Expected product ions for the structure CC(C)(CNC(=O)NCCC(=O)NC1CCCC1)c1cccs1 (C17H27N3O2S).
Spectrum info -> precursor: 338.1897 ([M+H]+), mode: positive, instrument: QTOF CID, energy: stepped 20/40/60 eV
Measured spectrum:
+++, over 30%: 157.1339	183.1132. ++, 5 to 30%: 86.0966	97.0109	115.0504	139.0581	140.1072	156.0846.
CCS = 185.2
